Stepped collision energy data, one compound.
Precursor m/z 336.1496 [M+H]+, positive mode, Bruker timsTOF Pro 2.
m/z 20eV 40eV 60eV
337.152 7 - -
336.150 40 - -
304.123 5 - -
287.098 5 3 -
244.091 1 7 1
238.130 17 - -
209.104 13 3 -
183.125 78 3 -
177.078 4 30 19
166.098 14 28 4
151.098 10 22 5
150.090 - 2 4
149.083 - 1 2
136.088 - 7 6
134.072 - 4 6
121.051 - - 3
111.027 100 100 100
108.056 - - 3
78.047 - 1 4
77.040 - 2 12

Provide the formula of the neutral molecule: C15H21N5O2S
Propose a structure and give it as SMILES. c12nc(COC)nn1CCCC2NC(=O)NCc1sccc1C
